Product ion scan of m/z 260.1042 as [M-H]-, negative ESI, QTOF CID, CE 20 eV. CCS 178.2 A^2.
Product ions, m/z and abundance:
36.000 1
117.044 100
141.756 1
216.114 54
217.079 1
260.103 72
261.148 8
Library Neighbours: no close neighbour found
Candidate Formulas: C13H15N3O3 (+0.5 ppm), C11H17F2N3S (+1.3 ppm), C9H19F3NO2P (+3.5 ppm), C8H15F4N3O2 (+5.5 ppm), C11H12FN7 (-9.0 ppm); 16 CHNOPSFCl formulas within 10 ppm
Formula: C13H15N3O3
Precursor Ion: C13H14N3O3-
Fragments: 216.114 C12H14N3O-, 117.044 C7H5N2-
Groups: carboxylic acid; amide; pyridine; imidazole
Smiles: CC(C)C(NC(=O)c1cn2ccccc2n1)C(=O)O
